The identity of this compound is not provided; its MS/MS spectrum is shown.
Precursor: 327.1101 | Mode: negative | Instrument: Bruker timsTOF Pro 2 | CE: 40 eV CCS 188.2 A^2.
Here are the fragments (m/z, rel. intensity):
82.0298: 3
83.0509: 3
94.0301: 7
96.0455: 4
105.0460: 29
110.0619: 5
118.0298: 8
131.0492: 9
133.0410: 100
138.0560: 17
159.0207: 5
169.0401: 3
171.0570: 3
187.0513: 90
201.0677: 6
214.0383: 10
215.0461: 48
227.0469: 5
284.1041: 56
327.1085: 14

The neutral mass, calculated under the [M-H]- assumption, is 327.1101 + 1.0073 = 328.1174 Da.
10 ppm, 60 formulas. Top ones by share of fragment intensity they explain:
C16H16N4O4 +0.7 ppm, 100%
C10H17N8O3P +3.8 ppm, 100%
C15H19F2N2O2P +6.6 ppm, 100%
Candidate C16H16N4O4 preferred (+0.7 ppm, RDBE 11); candidates such as C10H17N8O3P achieve the same coverage only with more heteroatom kinds.
Fragment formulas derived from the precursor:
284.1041 C15H14N3O3-, loss of isocyanic acid (CHNO)
215.0461 C11H7N2O3-, loss of C5H8N2O
138.0560 C7H8NO2-, loss of C9H7N3O2
133.0410 C7H5N2O-, loss of C9H10N2O3
105.0460 C6H5N2-, loss of C10H10N2O4
The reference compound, O=C(Nc1ccc(-c2noc(=O)[nH]2)cc1)C1CC(=O)N(C2CC2)C1, has the formula C16H16N4O4.
